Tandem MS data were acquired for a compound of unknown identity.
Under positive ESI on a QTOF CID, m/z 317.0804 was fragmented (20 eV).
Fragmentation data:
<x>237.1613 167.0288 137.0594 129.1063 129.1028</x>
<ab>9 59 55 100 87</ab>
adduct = [M+H]+
formula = C12H16N2O6S
smiles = CS(=O)(=O)N1CCCC1C(=O)NCc1ccc(C(=O)O)o1
